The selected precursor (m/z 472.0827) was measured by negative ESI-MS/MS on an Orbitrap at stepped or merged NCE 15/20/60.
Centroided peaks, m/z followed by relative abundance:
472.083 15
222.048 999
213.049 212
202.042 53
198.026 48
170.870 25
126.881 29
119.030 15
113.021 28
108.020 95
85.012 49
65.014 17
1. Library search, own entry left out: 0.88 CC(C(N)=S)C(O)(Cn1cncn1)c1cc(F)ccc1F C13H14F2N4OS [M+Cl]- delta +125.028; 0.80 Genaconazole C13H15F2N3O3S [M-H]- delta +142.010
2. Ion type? [M+Cl]-
3. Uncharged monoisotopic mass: 437.1122
4. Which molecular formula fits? C22H17F2N5OS
5. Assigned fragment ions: 202.042 C10H5FN3O-, 108.020 C4H2N3O-
6. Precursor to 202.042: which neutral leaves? C12H12ClFN2S
7. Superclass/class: Benzene and substituted derivatives / Phenylpropanes
8. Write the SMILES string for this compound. CC(c1nc(-c2ccc(C#N)cc2)cs1)C(O)(Cn1cncn1)c1cc(F)ccc1F
9. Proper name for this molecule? Isavuconazole
